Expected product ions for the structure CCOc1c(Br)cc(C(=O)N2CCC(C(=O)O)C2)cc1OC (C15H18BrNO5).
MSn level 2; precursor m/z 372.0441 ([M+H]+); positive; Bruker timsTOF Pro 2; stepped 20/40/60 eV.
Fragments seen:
M/Z:
79.0181; 94.0417; 172.9600; 185.9317; 200.9554; 228.9505; 256.9818; 372.0448
height:
0.03; 0.07; 0.08; 0.08; 0.15; 1.00; 0.88; 0.35
ann:
C5H3O+; -; C6H6BrO+; -; C7H6BrO2+; C8H6BrO3+; C10H10BrO3+; C15H19BrNO5+
Collision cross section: 179.0
